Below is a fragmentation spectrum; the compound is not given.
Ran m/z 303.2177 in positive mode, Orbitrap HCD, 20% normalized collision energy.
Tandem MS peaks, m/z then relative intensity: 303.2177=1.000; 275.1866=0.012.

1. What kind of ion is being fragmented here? [M+H]+
2. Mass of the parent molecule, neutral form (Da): 302.2107
3. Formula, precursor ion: C17H27N4O+
4. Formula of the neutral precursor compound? C17H26N4O
5. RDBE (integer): 7
6. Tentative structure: c1nc(NC2CCN(C3CCOCC3)C2)cc(C2CCC2)n1
